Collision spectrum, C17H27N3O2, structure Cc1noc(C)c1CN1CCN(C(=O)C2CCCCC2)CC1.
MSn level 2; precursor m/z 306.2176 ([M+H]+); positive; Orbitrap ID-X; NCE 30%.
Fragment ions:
x 68.0491, i 281; x 83.0851, i 94; x 87.0912, i 267; x 110.0596, i 1000; x 196.1443, i 42; x 197.1648, i 303
